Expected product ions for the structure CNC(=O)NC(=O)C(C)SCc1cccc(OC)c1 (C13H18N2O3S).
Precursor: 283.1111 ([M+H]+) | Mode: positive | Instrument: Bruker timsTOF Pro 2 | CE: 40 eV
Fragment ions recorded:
STRONG (> 30 %): 121.0652 [C8H9O+]
MEDIUM (5–30 %): 91.0547 [C7H7+], 77.0392 [C6H5+]
WEAK (≤ 5 %): 147.0811, 106.0422 [C7H6O+], 78.0468 [C6H6+]
CCS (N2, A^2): 155.5
